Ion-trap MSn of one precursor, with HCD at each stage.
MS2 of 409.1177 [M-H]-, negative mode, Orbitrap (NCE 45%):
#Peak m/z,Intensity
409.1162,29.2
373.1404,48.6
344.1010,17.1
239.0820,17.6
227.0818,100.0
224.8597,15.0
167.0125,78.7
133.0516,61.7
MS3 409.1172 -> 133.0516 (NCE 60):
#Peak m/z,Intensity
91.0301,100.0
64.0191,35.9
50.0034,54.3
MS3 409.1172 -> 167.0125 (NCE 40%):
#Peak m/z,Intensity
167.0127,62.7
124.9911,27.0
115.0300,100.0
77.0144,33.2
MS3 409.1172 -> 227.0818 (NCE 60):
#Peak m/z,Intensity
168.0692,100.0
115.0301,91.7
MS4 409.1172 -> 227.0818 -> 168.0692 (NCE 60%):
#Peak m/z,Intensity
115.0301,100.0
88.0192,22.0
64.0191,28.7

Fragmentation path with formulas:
C20H18ClN6O2- -(C14H13ClN2O2)-> C6H5N4-
C20H18ClN6O2- -(C14H14N2O2)-> C6H4ClN4-
Q: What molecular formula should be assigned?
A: C20H19ClN6O2
Q: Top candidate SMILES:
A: COC(=O)c1ccc2nc(C3CCN(c4ncnc5[nH]cc(Cl)c45)CC3)[nH]c2c1
